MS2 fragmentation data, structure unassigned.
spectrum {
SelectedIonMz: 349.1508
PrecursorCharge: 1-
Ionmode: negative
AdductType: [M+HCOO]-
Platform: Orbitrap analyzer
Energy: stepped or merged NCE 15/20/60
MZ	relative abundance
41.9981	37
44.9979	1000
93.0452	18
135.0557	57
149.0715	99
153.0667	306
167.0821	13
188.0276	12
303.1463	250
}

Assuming [M+HCOO]-, subtracting the adduct gives 349.1508 - 44.9982 = 304.1526 Da for the neutral.
For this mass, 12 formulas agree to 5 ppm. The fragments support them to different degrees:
C10H21ClN8O -0.3 ppm, 99%
C13H22F2N4S -2.4 ppm, 100%
C15H20N4O3 -3.1 ppm, 99%
Candidate C15H20N4O3 preferred (-3.1 ppm, RDBE 8); candidates such as C13H22F2N4S achieve the same coverage only with more heteroatom kinds.
Top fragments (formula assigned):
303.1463 C15H19N4O3-, loss of formic acid from the adduct (CH2O2)
153.0667 C7H9N2O2-, loss of C9H12N2O3
149.0715 C8H9N2O-, loss of C8H12N2O4
135.0557 C7H7N2O-, loss of C9H14N2O4
41.9981 CNO-, loss of C15H21N3O4; cyanate
Fragment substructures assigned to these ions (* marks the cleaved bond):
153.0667 *C(=O)N1CCCCC1C(N)=O
149.0715 *Cn1cnc2c(c1=O)CCC2
135.0557 *n1cnc2c(c1=O)CCC2
The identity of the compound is C1CCc2ncn(CC(=O)N3CCCCC3C(N)=O)c(=O)c21, formula C15H20N4O3.
